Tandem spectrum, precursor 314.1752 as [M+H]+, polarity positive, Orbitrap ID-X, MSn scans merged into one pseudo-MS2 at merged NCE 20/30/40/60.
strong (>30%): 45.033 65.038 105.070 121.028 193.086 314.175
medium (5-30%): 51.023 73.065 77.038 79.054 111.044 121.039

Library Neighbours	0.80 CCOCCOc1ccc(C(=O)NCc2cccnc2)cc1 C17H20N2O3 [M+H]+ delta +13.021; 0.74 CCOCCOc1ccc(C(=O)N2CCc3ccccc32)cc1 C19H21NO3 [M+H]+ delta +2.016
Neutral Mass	313.1678
Formula	C19H23NO3
Fragments	121.028 C7H5O2+; 65.038 C5H5+; 45.033 C2H5O+
Smiles	CCOCCOc1ccc(C(=O)NCCc2ccccc2)cc1
Name	4-(2-ethoxyethoxy)-N-(2-phenylethyl)benzamide
